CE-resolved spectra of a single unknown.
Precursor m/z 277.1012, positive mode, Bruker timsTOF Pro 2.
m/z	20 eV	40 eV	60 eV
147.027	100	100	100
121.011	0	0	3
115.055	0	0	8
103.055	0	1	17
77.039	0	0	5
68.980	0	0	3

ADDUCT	[M+H]+
FRAGMENTS	147.027 C9H7S+
FORMULA	C14H16N2O2S
NAME	4-[(1-benzothiophen-3-yl)methyl]morpholine-3-carboxamide
SMILES	NC(=O)C1COCCN1Cc1csc2ccccc12
